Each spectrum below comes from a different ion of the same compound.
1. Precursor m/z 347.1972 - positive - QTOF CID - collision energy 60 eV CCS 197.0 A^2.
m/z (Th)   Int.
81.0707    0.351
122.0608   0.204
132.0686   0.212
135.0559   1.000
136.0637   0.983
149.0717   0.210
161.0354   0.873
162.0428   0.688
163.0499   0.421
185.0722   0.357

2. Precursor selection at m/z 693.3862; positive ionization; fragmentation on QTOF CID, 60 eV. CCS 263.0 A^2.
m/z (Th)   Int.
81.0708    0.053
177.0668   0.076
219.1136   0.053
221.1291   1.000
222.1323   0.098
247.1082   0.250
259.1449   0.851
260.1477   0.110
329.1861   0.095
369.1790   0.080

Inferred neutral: 346.1899 from 347.1972 as [M+H]+, 346.1895 from 693.3862 as [2M+H]+
What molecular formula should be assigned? C19H26N2O4. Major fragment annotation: from the [2M+H]+ precursor, 329.1861 C19H25N2O3+, 259.1449 C15H19N2O2+, 247.1082 C13H15N2O3+, 221.1291 C12H17N2O2+, 177.0668 C9H9N2O2+. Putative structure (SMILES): CN1C(=O)C(C)(C)COc2ccc(NC(=O)CC3(O)CCCC3)cc21.
